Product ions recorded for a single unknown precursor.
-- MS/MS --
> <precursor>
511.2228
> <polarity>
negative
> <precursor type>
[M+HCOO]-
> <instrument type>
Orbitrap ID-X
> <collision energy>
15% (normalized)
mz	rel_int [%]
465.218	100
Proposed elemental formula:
C22H34N4O5S
Elucidated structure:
CCC(C)NC(=O)CN1CCN(C(=O)c2ccc(S(=O)(=O)NCC3CCCO3)cc2)CC1
